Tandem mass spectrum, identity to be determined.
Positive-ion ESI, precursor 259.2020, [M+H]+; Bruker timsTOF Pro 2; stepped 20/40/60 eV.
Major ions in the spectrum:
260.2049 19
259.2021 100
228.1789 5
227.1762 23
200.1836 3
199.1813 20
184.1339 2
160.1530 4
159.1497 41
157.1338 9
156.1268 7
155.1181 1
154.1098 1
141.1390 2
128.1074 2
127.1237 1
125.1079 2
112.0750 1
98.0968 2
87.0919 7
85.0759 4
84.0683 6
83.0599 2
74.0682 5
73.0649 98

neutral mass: 258.1943
precursor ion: C13H27N2O3+
fragments: 227.1762 C12H23N2O2+, 159.1497 C8H19N2O+, 73.0649 C4H9O+
neutral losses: CH4O (methanol) to 227.1762
formula: C13H26N2O3
rdbe: 2
groups: amide; alcohol; methoxy; tertiary amine; piperazine
smiles: CCC(CO)N1CCN(C(=O)C(C)(C)OC)CC1
